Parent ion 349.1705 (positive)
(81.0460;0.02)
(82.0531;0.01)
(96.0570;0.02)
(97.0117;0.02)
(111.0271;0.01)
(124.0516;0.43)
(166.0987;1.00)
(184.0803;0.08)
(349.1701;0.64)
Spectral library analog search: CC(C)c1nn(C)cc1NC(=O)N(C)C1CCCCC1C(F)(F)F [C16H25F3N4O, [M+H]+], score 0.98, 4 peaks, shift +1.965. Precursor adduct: [M+H]+. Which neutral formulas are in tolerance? C12H27F3N4S2 (+0.9 ppm), C17H24N4O2S (+3.5 ppm), C14H25F5N2S (-7.6 ppm); 53 CHNOPSFCl formulas within 10 ppm. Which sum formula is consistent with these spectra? C17H24N4O2S. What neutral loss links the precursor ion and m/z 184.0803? C8H11N3O. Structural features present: urea; morpholine; thiophene; pyrazole. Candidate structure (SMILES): CC1CN(C(=O)Nc2cn(C)nc2C(C)C)CC(c2ccsc2)O1. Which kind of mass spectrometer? Bruker timsTOF Pro 2. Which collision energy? stepped 20/40/60 eV. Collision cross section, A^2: 194.2.
